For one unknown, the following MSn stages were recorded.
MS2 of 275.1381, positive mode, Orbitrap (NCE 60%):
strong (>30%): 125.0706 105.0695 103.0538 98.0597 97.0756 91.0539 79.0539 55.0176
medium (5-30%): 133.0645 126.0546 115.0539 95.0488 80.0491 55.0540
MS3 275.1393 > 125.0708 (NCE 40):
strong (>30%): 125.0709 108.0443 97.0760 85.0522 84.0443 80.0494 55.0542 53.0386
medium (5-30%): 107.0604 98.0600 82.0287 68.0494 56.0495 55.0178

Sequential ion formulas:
C15H19N2O3+ -(C9H10O2)-> C6H9N2O+
1. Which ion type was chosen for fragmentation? [M+H]+
2. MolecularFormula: C15H18N2O3
3. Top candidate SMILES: N1CCC(CC(=O)NC2(c3ccccc3)COC2)C1=O
